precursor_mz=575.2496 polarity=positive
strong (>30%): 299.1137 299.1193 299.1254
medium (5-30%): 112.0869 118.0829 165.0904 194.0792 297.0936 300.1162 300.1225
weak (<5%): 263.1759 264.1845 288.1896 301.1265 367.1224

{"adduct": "[2M+Na]+", "formula": "C15H20N2OS", "fragments": "299.1193 C15H20N2NaOS+", "groups": "amide, thiazole", "name": "2-(cyclopent-2-en-1-yl)-N-[cyclopropyl(4-methyl-1,3-thiazol-2-yl)methyl]acetamide", "smiles": "Cc1csc(C(NC(=O)CC2C=CCC2)C2CC2)n1", "instrument": "Bruker timsTOF Pro 2", "collision_energy": "40 eV", "ccs": "236.8"}
